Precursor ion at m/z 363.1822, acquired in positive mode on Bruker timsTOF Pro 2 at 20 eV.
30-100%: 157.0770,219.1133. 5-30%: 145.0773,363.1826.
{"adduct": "[M+H]+", "neutral_mass": "362.1743", "formula": "C21H22N4O2", "precursor_ion": "C21H23N4O2+", "smiles": "c1cccc(-n2cc(CN(C)C(=O)NCC3Cc4ccccc4O3)cn2)c1"}
